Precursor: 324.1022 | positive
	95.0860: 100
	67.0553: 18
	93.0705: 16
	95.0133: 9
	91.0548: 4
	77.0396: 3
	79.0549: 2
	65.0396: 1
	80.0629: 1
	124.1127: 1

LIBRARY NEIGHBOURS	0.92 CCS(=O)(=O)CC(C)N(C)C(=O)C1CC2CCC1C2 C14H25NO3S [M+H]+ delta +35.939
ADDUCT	[M+H]+
NEUTRAL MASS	323.0940
CANDIDATE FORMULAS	C14H17N3O4S (+2.9 ppm), C11H21ClF3NO2S (+4.8 ppm), C14H17F4NOS (-5.5 ppm); 66 CHNOPSFCl formulas within 10 ppm
FORMULA	C14H17N3O4S
SMILES	O=S(=O)(NCc1noc(-c2ccco2)n1)C1C2CCCCC21
INSTRUMENT	Bruker timsTOF Pro 2
COLLISION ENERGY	40 eV
CCS	174.6
